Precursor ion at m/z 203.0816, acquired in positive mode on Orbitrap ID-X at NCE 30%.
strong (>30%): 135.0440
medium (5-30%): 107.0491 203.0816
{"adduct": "[M+H]+", "candidate_formulas": "C11H10N2O2 (+0.5 ppm), C8H14ClF3 (+3.5 ppm), C6H13F3N2S (-4.1 ppm), C6H11ClN6 (+4.7 ppm)", "formula": "C11H10N2O2", "precursor_ion": "C11H11N2O2+", "smiles": "O=C(O)c1ccc(Cn2ccnc2)cc1"}
